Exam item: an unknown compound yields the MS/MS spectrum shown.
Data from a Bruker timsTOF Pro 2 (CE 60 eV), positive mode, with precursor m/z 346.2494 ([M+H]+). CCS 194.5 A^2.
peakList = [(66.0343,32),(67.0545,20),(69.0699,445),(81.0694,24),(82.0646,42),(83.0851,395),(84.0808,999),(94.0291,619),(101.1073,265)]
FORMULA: C20H31N3O2
SMILES: C(=O)(NC1CCN(C(=O)C2CCC(C(C)C)CC2)CC1)c1ccc[nH]1
